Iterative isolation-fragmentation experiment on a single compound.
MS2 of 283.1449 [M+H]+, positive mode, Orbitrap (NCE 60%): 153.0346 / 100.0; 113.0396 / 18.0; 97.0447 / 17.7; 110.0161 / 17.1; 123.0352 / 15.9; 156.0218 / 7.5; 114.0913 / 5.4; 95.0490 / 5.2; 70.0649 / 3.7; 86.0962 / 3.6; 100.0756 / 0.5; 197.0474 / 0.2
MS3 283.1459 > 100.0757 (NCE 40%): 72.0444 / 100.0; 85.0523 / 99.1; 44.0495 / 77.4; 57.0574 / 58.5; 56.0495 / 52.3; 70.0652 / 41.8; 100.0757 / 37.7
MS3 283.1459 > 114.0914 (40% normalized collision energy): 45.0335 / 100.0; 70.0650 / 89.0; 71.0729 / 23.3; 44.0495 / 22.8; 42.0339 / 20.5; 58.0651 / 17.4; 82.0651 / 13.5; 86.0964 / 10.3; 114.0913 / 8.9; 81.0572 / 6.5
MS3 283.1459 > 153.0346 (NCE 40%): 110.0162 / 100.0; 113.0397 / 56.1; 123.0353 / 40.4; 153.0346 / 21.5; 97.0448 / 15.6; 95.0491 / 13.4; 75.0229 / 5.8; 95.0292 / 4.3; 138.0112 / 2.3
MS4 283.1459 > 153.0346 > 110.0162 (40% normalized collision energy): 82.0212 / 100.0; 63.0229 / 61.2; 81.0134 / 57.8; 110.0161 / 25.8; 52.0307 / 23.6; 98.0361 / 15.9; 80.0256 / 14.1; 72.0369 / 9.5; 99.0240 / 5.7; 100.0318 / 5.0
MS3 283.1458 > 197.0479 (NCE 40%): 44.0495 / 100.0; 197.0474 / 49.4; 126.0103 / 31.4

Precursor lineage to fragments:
C14H20FN2O3+ -(C9H10FNO2)-> C5H10NO+
C14H20FN2O3+ -(C8H8FNO2)-> C6H12NO+
C14H20FN2O3+ -(C6H14N2O)-> C8H6FO2+ -(C2H3O)-> C6H3FO+
C14H20FN2O3+ -(C5H12N)-> C9H8FNO3+
- Best-fit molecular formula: C14H19FN2O3
- What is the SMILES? COc1ccc(F)cc1C(=O)NCC1CN(C)CCO1
